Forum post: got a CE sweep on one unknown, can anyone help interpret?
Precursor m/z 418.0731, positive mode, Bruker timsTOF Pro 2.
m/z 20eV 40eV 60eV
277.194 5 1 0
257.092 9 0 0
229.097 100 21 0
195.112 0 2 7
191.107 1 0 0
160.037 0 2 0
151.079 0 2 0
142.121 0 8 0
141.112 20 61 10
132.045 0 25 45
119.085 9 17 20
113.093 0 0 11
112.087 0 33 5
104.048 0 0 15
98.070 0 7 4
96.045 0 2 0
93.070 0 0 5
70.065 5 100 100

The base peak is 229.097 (C13H13N2O2+) when the collision energy is low and 70.065 (C4H8N+) when it is high.
Precursor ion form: [M+H]+. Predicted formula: C20H17Cl2N3O3. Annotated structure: O=C(Nc1ccc(Cl)cc1Cl)C1CCCN1C(=O)Cc1noc2ccccc12.
